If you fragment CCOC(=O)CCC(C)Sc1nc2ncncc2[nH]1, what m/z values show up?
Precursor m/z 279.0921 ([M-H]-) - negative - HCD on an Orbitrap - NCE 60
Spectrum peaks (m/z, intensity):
57.9752/42
65.0139/21
92.0248/34
119.0357/229 "C5H3N4-"
122.9890/81
149.9998/203 "C5H2N4S-"
151.0076/1000 "C5H3N4S-"
